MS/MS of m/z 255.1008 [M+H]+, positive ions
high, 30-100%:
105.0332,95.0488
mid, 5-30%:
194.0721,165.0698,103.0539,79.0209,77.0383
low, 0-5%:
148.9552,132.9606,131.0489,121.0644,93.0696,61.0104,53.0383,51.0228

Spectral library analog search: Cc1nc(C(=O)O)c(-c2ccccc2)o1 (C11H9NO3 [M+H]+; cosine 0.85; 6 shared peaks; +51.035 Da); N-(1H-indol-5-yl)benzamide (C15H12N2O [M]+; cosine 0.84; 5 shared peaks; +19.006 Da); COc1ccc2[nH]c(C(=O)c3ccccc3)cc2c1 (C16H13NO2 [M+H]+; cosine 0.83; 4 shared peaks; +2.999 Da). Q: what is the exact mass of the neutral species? 254.0943. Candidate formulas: C6H12F2N6O3 (-1.5 ppm), C11H14F4O2 (+2.1 ppm), C16H14O3 (-3.0 ppm), C9H11FN6O2 (+3.0 ppm), C9H19FN2OS2 (+4.9 ppm); 12 CHNOPSFCl formulas within 5 ppm. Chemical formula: C16H14O3. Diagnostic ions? 105.0332 = benzoyl; 77.0383 = phenyl. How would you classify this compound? Benzophenones. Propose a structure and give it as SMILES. CC(C(=O)O)c1cccc(C(=O)c2ccccc2)c1. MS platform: Orbitrap ID-X. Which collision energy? NCE 60.
